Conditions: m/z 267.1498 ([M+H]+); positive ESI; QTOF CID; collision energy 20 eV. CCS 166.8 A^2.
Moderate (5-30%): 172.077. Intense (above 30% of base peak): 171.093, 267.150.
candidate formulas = C17H18N2O (+2.3 ppm), C7H16F2N8O (+3.8 ppm), C9H22N4O3S (+4.7 ppm), C11H20F2N2O3 (-6.3 ppm), C12H24FO3P (-8.2 ppm); 13 CHNOPSFCl formulas within 10 ppm
formula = C17H18N2O
fragments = 172.077 C11H10NO+; 171.093 C11H11N2+
smiles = CC1CC(C(=O)Nc2ccncc2-c2ccccc2)C1
